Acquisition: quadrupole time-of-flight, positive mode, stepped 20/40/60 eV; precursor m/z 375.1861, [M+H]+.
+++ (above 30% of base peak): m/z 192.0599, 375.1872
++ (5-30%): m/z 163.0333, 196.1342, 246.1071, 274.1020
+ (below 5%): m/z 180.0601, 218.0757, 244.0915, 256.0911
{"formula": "C19H26N4O2S", "groups": "amide; aniline nitrogen; piperidine; morpholine; thiophene; pyrimidine", "smiles": "c12c(N3CCC(C(=O)N4CCOC(C)C4)CC3)ncnc1sc(C)c2C"}
